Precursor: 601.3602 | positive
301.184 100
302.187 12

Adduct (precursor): [2M+H]+
Which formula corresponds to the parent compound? C14H22F2N4O
Major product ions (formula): 301.184 C14H23F2N4O+
Number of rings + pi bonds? 5
Instrument: Bruker timsTOF Pro 2
Energy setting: 20 eV
CCS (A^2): 258.7
